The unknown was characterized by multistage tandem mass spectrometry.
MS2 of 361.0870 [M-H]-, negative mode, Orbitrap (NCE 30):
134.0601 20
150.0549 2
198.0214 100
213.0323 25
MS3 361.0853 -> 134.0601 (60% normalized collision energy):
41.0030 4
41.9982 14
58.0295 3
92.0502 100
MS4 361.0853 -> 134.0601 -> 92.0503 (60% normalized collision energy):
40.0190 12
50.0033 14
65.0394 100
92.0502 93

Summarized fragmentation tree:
C17H17N2O5S- -(C9H9NO4S)-> C8H8NO- -(C2H2O)-> C6H6N-
Identify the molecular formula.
C17H18N2O5S
Can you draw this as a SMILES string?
OC(=O)C(Cc1ccccc1)NS(=O)(=O)c1ccc(NC(C)=O)cc1
